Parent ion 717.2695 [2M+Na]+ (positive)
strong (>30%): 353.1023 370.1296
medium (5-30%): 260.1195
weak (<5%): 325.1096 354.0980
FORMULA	C16H18FN5O3
FRAGMENTS	353.1023 C16H15FN4NaO3+, 260.1195 C14H15FN3O+
RDBE	10
SMILES	NC(=O)NC(=O)CN1CCCC(c2nc(-c3ccc(F)cc3)no2)C1
NAME	(2-{3-[3-(4-fluorophenyl)-1,2,4-oxadiazol-5-yl]piperidin-1-yl}acetyl)urea
INSTRUMENT	Bruker timsTOF Pro 2
COLLISION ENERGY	20/40/60 eV combined
CCS	246.9
